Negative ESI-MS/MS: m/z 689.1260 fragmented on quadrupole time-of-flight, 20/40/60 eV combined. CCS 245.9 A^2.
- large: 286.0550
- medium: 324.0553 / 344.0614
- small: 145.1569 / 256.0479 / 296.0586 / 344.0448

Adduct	[2M-H]-
Formula	C14H16FNO6S
Smiles	O=C(O)COc1ccc(S(=O)(=O)NCC2=CCCOC2)cc1F
